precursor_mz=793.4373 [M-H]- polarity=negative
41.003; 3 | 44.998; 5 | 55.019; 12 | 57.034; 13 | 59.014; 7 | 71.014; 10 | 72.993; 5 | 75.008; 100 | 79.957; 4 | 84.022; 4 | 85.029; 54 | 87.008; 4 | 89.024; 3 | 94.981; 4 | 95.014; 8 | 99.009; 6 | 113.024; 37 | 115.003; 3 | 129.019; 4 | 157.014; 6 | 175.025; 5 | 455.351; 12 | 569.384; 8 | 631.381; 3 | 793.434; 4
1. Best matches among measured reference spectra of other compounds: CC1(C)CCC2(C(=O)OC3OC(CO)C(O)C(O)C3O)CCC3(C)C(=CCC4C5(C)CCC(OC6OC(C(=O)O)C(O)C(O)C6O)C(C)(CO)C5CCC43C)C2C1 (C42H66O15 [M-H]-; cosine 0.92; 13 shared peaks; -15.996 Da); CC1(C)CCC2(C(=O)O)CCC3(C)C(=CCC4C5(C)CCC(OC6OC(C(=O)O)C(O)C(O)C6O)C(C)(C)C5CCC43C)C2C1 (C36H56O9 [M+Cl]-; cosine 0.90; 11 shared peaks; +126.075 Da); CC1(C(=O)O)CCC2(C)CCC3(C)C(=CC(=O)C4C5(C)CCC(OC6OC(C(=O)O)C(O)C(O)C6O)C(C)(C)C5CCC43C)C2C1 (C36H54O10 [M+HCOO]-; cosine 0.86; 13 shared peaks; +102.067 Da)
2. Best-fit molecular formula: C42H66O14
3. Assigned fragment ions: 113.024 C5H5O3-; 85.029 C4H5O2-; 75.008 C2H3O3-
4. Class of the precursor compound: Terpene glycosides
5. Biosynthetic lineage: Terpenoids > Triterpenoids
6. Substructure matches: carboxylic acid; ester; alcohol; glycoside
7. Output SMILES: CC1(C)CCC2(C(=O)OC3OC(CO)C(O)C(O)C3O)CCC3(C)C(=CCC4C5(C)CCC(OC6OC(C(=O)O)C(O)C(O)C6O)C(C)(C)C5CCC43C)C2C1
8. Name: Wedelin
9. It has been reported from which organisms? Panax japonicus, Chenopodium quinoa, Panax stipuleanatus, among others
10. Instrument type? Orbitrap ID-X, MSn scans merged into one pseudo-MS2
11. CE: NCE 20/40/45/60 merged
